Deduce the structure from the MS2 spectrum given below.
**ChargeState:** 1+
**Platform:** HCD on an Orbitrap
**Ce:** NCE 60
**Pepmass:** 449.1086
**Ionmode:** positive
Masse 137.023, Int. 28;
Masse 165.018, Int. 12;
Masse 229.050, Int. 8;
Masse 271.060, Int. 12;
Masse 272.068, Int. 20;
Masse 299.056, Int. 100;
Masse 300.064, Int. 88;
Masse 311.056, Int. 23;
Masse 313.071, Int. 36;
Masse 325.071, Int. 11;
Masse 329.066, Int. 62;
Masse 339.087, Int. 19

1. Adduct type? [M+H]+
2. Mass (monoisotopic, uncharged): 448.1006
3. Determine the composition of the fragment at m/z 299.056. C16H11O6+
4. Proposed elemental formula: C21H20O11
5. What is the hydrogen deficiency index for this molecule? 12
6. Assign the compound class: Flavonoids / Flavonoid glycosides
7. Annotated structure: c1(C2OC(CO)C(O)C(O)C2O)c(O)cc(O)c2c(=O)cc(-c3ccc(O)c(O)c3)oc12
8. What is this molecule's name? Orientin
